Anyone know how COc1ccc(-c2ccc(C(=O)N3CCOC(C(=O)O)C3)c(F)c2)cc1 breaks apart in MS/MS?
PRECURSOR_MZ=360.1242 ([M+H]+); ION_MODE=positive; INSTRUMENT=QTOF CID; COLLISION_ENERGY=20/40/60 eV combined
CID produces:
picco 229.067: 100, picco 186.049: 17,
picco 158.053: 14, picco 201.072: 9,
picco 170.054: 7, picco 360.125: 4,
picco 214.043: 3, picco 157.046: 3
Ion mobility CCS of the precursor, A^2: 185.0
